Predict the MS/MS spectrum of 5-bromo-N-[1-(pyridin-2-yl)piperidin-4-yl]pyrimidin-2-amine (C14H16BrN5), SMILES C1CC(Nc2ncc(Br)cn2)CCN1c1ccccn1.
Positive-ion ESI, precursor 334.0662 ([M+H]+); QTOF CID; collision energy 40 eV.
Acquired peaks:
peak_list = [(78.035, 7), (107.061, 100), (133.076, 19), (146.084, 3), (161.108, 17)]
CCS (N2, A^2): 175.5
